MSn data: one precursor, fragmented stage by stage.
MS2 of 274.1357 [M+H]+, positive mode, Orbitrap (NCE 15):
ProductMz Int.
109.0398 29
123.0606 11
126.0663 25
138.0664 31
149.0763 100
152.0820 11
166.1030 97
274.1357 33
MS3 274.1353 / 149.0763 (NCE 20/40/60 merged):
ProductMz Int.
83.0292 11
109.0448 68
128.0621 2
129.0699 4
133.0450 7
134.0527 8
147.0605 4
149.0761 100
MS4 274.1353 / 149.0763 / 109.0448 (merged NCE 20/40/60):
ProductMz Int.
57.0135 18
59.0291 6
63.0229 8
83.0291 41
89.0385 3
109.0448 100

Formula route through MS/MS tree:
C15H17FN3O+, minus C5H7N3O gives C10H10F+, minus C3H4 gives C7H6F+
State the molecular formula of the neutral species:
C15H16FN3O
Can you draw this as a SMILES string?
CC1(c2ccc(F)cc2)CC1NC(=O)Cc1ccn[nH]1
